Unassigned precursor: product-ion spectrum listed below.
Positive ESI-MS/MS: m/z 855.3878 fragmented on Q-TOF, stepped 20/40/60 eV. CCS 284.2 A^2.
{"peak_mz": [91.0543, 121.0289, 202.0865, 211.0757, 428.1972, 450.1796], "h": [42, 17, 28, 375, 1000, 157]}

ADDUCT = [2M+H]+
NEUTRAL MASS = 427.1896
PRECURSOR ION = C52H51N6O6+
FRAGMENTS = 428.1972 C26H26N3O3+, 211.0757 C14H11O2+, 91.0543 C7H7+
DIAGNOSTIC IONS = 91.0543 = benzyl/tropylium
FORMULA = C26H25N3O3
RDBE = 16
GROUPS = amide, benzene ring, piperidine, imidazole
SMILES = c1cccc(COc2cccc(C(=O)N3CCC(n4c(=O)[nH]c5ccccc54)CC3)c2)c1
